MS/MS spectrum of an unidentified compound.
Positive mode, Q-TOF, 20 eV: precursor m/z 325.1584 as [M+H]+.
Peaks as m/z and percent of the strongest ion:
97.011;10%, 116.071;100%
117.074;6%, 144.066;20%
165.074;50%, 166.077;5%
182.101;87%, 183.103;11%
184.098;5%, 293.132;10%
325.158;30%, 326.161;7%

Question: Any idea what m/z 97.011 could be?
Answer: C5H5S+
Question: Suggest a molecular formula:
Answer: C16H24N2O3S
Question: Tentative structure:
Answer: COC(=O)NC(C)(C)C(=O)NCC1(c2cccs2)CCCC1
